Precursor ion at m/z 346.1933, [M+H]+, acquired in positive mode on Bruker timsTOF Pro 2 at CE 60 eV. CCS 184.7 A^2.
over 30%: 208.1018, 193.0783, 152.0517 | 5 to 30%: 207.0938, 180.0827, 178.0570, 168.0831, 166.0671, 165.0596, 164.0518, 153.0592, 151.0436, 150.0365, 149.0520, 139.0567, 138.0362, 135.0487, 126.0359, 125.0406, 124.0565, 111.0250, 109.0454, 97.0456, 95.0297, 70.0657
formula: C19H24FN3O2
smiles: COc1cc(F)ccc1N1CCN(Cc2noc3c2CCCC3)CC1
